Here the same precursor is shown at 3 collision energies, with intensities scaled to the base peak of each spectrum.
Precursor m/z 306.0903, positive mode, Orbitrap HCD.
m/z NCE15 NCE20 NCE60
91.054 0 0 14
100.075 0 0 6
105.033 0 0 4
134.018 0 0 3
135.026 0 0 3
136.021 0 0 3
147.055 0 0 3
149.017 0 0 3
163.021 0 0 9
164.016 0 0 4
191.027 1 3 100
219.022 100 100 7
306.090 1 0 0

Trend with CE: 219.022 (C10H7N2O2S+) dominant early, 191.027 (C9H7N2OS+) dominant late.
1. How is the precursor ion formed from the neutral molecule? [M+H]+
2. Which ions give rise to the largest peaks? 219.022 C10H7N2O2S+, 191.027 C9H7N2OS+
3. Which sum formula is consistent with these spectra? C14H15N3O3S
4. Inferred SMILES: O=C(CSc1ccc(-c2ccco2)nn1)N1CCOCC1
